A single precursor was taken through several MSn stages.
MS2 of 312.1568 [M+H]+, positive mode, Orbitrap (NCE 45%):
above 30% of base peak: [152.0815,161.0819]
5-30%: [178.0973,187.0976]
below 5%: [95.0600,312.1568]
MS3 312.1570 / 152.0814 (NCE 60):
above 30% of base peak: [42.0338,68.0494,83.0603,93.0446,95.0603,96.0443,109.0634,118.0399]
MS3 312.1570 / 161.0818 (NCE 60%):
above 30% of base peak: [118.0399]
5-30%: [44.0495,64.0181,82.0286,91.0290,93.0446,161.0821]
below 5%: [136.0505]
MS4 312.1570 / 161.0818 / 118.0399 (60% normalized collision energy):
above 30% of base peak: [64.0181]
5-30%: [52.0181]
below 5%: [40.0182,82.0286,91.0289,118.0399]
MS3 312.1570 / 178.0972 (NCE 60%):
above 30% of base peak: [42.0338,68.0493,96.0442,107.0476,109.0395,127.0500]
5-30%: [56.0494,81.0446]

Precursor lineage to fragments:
C15H18N7O+, minus C8H8N4 gives C7H10N3O+
C15H18N7O+, minus C7H9N3O gives C8H9N4+, minus C2H5N gives C6H4N3+
C15H18N7O+, minus C6H6N4 gives C9H12N3O+
{"formula": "C15H17N7O", "smiles": "c12ncnc(N3CCN(c4nccc(OC)n4)CC3)c1cc[nH]2", "name": "4-methoxy-2-(4-{7H-pyrrolo[2,3-d]pyrimidin-4-yl}piperazin-1-yl)pyrimidine"}
